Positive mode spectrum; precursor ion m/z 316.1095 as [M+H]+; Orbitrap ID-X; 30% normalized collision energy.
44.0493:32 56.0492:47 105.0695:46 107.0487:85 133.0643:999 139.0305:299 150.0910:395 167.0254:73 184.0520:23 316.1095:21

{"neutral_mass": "315.1026", "formula": "C18H18ClNO2", "rdbe": "10", "smiles": "O=C(CCc1cccc(Cl)c1)NCC1COc2ccccc21"}
